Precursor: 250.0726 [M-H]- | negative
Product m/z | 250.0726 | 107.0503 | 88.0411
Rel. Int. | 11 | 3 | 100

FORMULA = C12H13NO5
PRECURSOR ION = C12H12NO5-
RDBE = 7
SMILES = O=C(O)CCNC(=O)Cc1ccc2c(c1)OCO2
INSTRUMENT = Bruker timsTOF Pro 2
COLLISION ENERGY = 20/40/60 eV combined
CCS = 161.7
